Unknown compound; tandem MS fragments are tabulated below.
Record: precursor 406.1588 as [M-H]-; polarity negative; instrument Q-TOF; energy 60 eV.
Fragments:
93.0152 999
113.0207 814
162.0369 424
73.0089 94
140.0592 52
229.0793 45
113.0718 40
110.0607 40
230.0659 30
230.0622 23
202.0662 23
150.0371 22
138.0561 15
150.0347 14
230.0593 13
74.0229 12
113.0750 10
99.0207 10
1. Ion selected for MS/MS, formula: C20H22F2N3O4-
2. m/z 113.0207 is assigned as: C6H3F2-
3. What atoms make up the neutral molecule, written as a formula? C20H23F2N3O4
4. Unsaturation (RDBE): 10
5. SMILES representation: CC(C)N1C(=O)CC(NC(=O)C2CCN(C(=O)c3ccc(F)cc3F)CC2)C1=O
6. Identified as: 1-(2,4-difluorobenzoyl)-N-[2,5-dioxo-1-(propan-2-yl)pyrrolidin-3-yl]piperidine-4-carboxamide
